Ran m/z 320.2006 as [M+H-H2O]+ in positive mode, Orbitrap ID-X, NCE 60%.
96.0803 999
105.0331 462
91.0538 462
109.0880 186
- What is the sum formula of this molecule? C22H27NO2
- Which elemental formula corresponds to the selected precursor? C22H26NO+
- Which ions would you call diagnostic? 105.0331 = benzoyl, 91.0538 = benzyl/tropylium
- Biosynthetic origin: Alkaloids > Lysine alkaloids
- Annotated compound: lobeline
- Suggested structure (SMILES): N1(C)C(CC(=O)c2ccccc2)CCCC1CC(O)c1ccccc1
